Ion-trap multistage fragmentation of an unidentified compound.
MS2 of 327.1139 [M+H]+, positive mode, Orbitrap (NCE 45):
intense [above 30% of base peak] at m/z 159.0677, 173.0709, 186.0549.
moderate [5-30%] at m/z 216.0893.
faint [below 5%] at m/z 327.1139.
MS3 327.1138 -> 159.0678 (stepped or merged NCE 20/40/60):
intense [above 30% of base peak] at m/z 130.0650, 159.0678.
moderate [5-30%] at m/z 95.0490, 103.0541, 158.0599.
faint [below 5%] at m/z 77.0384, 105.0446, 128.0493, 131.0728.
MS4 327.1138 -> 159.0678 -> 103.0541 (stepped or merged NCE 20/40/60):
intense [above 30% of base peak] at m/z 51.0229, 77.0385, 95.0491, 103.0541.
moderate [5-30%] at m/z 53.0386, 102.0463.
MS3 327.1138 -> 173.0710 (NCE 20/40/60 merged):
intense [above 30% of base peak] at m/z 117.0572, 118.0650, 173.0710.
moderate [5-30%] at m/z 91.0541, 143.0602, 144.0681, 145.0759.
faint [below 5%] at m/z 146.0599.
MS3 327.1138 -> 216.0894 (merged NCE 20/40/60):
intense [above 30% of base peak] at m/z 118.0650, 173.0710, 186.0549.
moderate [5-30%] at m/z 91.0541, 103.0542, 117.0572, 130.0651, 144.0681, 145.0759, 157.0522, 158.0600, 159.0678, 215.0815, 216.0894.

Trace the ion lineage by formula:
C18H16FN2O3+ -(C8H7FNO2)-> C10H9NO+
C18H16FN2O3+ -(C8H7FO2)-> C10H9N2O+
C18H16FN2O3+ -(C6H4FO)-> C12H12N2O2+
So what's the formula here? C18H15FN2O3. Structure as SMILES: O=C(COc1ccc(F)cc1)NCc1ccnc(-c2ccco2)c1.
